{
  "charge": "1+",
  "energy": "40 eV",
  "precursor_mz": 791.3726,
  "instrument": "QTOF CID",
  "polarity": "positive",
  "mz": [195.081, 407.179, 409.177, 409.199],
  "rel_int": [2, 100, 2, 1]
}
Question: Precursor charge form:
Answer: [2M+Na]+
Question: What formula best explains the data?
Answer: C19H24N6O3
Question: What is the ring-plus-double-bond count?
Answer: 11
Question: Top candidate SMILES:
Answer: Cc1nn(C)c2ncc(C(=O)NCCCN3C(=O)NC4(CCCC4)C3=O)cc12
